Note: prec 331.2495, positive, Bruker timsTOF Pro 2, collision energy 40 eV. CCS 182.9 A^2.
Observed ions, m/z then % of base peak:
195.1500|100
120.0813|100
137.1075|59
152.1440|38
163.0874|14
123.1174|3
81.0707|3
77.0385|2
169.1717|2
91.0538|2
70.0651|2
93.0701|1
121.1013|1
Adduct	[M+H]+
Formula	C19H30N4O
Groups	secondary amine; urea; pyridine; piperidine
Smiles	Cc1ccc(CNC(=O)NC2CCCCC23CCNCC3)nc1C
